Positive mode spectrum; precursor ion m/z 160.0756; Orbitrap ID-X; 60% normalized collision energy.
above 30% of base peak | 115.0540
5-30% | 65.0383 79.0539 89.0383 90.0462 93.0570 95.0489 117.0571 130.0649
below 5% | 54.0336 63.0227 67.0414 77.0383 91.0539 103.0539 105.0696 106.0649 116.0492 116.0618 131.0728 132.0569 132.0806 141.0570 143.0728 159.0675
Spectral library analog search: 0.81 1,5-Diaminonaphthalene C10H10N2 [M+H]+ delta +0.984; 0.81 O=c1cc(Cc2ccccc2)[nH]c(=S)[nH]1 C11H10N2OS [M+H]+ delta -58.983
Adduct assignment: [M+H]+
Based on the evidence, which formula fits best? C10H9NO
Identify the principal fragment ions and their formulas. 131.0728 C9H9N+, 130.0649 C9H8N+, 115.0540 C9H7+, 93.0570 C6H7N+, 79.0539 C6H7+
Suggested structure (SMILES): c1ccc(N)cc1-c1ccco1
Best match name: 3-(furan-2-yl)aniline
